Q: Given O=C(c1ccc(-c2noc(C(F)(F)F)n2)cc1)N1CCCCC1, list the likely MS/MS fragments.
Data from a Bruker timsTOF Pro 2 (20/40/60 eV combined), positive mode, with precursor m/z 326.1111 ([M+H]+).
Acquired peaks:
m/z	Abundance
90.034	43
116.037	58
144.033	87
163.031	30
213.029	30
241.024	725
326.113	999
